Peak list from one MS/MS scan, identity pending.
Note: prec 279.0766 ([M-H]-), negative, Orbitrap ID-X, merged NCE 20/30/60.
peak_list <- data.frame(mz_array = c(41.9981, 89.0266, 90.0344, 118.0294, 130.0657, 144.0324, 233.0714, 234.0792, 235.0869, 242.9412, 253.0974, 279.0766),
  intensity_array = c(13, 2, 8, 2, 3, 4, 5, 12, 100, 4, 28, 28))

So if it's [M-H]-, the molecule itself is 279.0766 + 1.0073 = 280.0839 Da.
5 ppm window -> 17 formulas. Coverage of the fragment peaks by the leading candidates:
C8H13F5N2O3 -2.7 ppm, 72%
C16H12N2O3 -3.3 ppm, 82%
C7H14FN6O3P -3.7 ppm, 82%
C8H14ClFN6O2 -4.3 ppm, 81%
C9H17F4O3P -4.5 ppm, 65%
Equal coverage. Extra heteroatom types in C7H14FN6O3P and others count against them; C16H12N2O3 stands (-3.3 ppm, RDBE 12).
Fragments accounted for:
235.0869 C15H11N2O-, loss of carbon dioxide (CO2)
234.0792 C15H10N2O-, loss of CHO2
233.0714 C15H9N2O-, loss of formic acid (or H2O + CO) (CH2O2)
144.0324 C8H4N2O-, loss of C8H7O2
Bond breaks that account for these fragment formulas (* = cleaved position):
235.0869 *c1ccc(-c2nc(-c3ccc(C)cc3)no2)cc1
234.0792 *c1ccc(-c2nc(-c3ccc(C)cc3)no2)cc1
233.0714 *c1ccc(-c2nc(-c3ccc(C)cc3)no2)cc1
ID: Cc1ccc(-c2noc(-c3ccc(C(=O)O)cc3)n2)cc1  FORMULA: C16H12N2O3
